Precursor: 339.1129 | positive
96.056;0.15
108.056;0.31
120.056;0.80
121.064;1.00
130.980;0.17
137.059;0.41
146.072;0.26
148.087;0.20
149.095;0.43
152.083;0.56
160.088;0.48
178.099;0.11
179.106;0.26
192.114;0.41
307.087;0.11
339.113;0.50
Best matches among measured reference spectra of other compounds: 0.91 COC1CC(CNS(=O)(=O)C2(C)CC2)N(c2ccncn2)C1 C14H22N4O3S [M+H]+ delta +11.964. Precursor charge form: [M+H]+. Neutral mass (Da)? 338.1049. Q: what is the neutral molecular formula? C14H18N4O4S. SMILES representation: COC1CC(CNS(=O)(=O)c2ccco2)N(c2ccncn2)C1. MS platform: Bruker timsTOF Pro 2. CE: 40 eV. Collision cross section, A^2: 171.7.
